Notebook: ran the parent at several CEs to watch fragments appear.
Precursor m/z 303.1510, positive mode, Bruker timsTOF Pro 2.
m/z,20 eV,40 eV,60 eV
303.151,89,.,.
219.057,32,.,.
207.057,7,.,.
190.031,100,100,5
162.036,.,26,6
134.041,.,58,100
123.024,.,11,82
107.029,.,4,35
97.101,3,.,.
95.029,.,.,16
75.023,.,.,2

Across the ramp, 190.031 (C10H5FNO2+) is the base peak at the low end and 134.041 (C8H5FN+) at the high end.
adduct: [M+H]+
fragments: 219.057 C11H8FN2O2+; 190.031 C10H5FNO2+; 162.036 C9H5FNO+; 134.041 C8H5FN+; 95.029 C6H4F+
formula: C17H19FN2O2
smiles: C1C(C)C(C)C(C)N1C(=O)c1ncoc1-c1ccccc1F
name: 5-(2-fluorophenyl)-4-(2,3,4-trimethylpyrrolidine-1-carbonyl)-1,3-oxazole
